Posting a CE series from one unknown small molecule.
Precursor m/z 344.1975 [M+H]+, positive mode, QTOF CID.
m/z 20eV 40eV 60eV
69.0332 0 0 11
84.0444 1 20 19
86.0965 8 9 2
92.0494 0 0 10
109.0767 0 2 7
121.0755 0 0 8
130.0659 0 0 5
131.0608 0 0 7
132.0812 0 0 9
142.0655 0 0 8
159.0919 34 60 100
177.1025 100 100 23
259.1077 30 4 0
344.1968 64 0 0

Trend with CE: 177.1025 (C10H13N2O+) dominant early, 159.0919 (C10H11N2+) dominant late.
Q: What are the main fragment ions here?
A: 259.1077 C14H15N2O3+; 177.1025 C10H13N2O+; 159.0919 C10H11N2+; 92.0494 C6H6N+; 84.0444 C4H6NO+; 69.0332 C4H5O+
Q: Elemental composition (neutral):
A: C19H25N3O3
Q: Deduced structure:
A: CC(C)CN1CC(C(=O)Nc2ccccc2N2CCCC2=O)CC1=O
